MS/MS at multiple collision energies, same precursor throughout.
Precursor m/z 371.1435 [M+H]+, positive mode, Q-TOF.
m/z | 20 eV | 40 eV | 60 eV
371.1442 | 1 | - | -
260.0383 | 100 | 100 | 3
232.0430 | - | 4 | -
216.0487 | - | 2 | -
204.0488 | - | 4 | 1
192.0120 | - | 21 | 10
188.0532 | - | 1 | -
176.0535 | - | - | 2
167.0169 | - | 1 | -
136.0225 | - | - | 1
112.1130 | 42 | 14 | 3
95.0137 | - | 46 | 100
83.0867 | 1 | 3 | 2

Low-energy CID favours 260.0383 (C13H10NO3S+), whereas high-energy CID favours 95.0137 (C5H3O2+).
{"fragments": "260.0383 C13H10NO3S+; 192.0120 C9H6NO2S+; 112.1130 C7H14N+; 95.0137 C5H3O2+", "formula": "C20H22N2O3S", "smiles": "CC1=CC(C)CN(C(=O)c2c(NC(=O)c3ccco3)sc3c2CCC3)C1"}
